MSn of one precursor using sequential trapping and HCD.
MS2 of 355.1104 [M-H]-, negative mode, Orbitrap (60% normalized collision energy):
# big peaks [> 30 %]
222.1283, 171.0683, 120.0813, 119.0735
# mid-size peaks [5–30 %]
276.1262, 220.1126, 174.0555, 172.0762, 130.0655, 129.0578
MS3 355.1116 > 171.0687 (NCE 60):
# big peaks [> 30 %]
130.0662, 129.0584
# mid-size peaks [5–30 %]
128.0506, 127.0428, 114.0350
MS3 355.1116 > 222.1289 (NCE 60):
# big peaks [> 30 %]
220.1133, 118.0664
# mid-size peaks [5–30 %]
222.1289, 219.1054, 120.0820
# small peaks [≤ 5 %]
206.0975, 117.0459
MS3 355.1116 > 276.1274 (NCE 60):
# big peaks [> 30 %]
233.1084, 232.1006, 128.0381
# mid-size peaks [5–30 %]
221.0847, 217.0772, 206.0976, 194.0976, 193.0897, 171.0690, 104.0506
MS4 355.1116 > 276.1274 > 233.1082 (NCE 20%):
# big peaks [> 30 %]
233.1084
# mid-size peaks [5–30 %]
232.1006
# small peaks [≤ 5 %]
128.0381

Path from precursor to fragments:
C19H19N2O3S- -(C8H10NO2S)-> C11H9NO-
Give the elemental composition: C19H20N2O3S. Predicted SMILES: Cc1cc(C)cc(NS(=O)(=O)c2ccc(-c3c(C)noc3C)cc2)c1. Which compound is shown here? 4-(3,5-DIMETHYL-1,2-OXAZOL-4-YL)-N-(3,5-DIMETHYLPHENYL)BENZENE-1-SULFONAMIDE.
